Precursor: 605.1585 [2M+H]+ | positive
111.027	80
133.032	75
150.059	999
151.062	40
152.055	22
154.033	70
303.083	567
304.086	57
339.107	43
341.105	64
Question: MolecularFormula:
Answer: C12H18N2O3S2
Question: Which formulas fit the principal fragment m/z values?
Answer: 303.083 C12H19N2O3S2+, 154.033 C7H8NOS+, 150.059 C5H12NO2S+, 133.032 C5H9O2S+, 111.027 C6H7S+
Question: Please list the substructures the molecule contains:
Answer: sulfone; urea; thiophene
Question: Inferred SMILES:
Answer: O=C(NCCc1cccs1)NC1CCCS(=O)(=O)C1
Question: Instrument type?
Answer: Bruker timsTOF Pro 2
Question: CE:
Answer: 20/40/60 eV combined
Question: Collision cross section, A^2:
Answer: 233.7
